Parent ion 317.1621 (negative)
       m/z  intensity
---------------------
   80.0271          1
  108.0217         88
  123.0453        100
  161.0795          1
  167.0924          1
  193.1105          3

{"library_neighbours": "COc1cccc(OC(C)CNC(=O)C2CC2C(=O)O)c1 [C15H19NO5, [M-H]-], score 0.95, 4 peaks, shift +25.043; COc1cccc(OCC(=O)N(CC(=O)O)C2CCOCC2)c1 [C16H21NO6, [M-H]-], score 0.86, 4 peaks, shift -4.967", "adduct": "[M-H]-", "formula": "C16H22N4O3", "precursor_ion": "C16H21N4O3-", "smiles": "COC1CN(CCOc2cccc(OC)c2)CC1c1c[nH]nn1", "instrument": "Bruker timsTOF Pro 2", "collision_energy": "40 eV", "ccs": "175.3"}
